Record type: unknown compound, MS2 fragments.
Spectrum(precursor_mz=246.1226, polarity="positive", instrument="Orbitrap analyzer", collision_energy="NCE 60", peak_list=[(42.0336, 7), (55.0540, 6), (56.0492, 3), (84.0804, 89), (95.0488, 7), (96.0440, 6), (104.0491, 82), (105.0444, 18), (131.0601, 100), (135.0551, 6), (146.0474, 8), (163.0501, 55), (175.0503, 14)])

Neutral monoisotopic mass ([M+H]+): 246.1226 - 1.0073 = 245.1153 Da
Accurate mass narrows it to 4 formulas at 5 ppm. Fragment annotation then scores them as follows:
C8H15F4N3O +0.8 ppm, 26%
C8H16ClN7 -1.0 ppm, 30%
C13H15N3O2 -4.5 ppm, 100%
Record: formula C13H15N3O2; mass accuracy -4.5 ppm; RDBE 8; chosen by fragment support.
Reading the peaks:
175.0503 C9H7N2O2+, loss of pyrrolidine (C4H9N)
163.0501 C8H7N2O2+, loss of C5H9N
146.0474 C8H6N2O+, loss of C5H10NO
135.0551 C7H7N2O+, loss of C6H9NO
131.0601 C8H7N2+, loss of C5H9NO2
84.0804 C5H10N+, loss of C8H6N2O2
55.0540 C4H7+, loss of C9H9N3O2
42.0336 C2H4N+, loss of C11H12N2O2
Each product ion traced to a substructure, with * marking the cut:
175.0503 *Cc1cn2cccc(C(=O)O)c2n1
163.0501 *c1cn2cccc(C(=O)O)c2n1
146.0474 *C(=O)c1cccn2cc(*)nc12
131.0601 *Cc1cn2cccc(*)c2n1
Solution: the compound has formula C13H15N3O2 and SMILES c1cc(C(=O)O)c2nc(CN3CCCC3)cn2c1.
